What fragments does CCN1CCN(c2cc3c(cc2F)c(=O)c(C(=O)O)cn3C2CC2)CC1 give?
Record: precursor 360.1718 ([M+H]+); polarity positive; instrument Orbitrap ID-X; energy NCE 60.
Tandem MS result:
245.1084; 1.00 C14H14FN2O+
72.0805; 0.70 C4H10N+
203.0615; 0.68 C11H8FN2O+
204.0692; 0.57 C11H9FN2O+
84.0805; 0.46 C5H10N+
44.0494; 0.35 C2H6N+
189.0459; 0.23 C10H6FN2O+
70.0649; 0.18 C4H8N+
231.0929; 0.17 C13H12FN2O+
86.0961; 0.14 C5H12N+
229.0773; 0.13 C13H10FN2O+
56.0493; 0.13 C3H6N+
